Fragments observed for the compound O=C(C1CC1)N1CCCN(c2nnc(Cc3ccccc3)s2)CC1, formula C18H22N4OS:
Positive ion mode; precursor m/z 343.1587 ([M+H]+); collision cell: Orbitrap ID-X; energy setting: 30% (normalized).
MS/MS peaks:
major: 275.1328 [C14H19N4S+]. moderate: 343.1590 [C18H23N4OS+] 153.0706 232.0905 [C12H14N3S+]. minor: 69.0331 [C4H5O+] 218.0747 [C11H12N3S+].
